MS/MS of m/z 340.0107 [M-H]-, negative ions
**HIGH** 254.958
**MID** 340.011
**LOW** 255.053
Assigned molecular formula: C13H13BrFN3O2. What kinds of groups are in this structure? amide, benzene ring, pyrimidine, aryl fluoride, aryl bromide. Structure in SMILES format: CC(C)NC(=O)Cc1nc2cc(F)c(Br)cc2c(=O)[nH]1. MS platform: Bruker timsTOF Pro 2. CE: 20 eV. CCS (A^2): 167.7.
